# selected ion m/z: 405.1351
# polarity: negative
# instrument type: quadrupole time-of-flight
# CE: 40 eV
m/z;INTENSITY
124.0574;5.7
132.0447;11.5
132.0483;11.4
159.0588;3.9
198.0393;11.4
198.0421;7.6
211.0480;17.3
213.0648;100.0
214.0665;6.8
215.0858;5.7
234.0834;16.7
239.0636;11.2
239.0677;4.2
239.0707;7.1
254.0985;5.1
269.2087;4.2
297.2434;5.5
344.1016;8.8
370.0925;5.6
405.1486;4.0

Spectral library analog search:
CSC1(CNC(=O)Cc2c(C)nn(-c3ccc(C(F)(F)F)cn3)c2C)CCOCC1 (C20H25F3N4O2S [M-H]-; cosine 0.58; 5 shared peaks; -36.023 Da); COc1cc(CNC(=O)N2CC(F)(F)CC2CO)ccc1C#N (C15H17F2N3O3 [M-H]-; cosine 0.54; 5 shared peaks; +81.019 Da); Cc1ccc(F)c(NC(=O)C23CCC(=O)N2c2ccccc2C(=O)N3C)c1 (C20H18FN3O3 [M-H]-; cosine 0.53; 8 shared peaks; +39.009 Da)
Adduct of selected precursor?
[M-H]-
Monoisotopic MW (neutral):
406.1417
Composition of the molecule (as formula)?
C20H18F4N4O
Assign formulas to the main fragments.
234.0834 C12H10F2N3-, 211.0480 C10H6F3N2-, 124.0574 C7H7FN-
Structural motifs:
amide; benzene ring; pyridine; pyrazole; trifluoromethyl; aryl fluoride
In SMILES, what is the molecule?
Cc1ccc(NC(=O)Cc2c(C)nn(-c3ccc(C(F)(F)F)cn3)c2C)c(F)c1
